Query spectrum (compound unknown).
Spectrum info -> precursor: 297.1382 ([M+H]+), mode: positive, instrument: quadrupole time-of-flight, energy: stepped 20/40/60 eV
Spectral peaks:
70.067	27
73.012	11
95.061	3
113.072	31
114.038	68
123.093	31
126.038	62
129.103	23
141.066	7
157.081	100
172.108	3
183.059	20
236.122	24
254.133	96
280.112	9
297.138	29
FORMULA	C13H20N4O2S
GROUPS	amide, urea, pyrrolidine, thiazole
SMILES	Cc1cnc(CCN(C)C(=O)C2CCCN2C(N)=O)s1
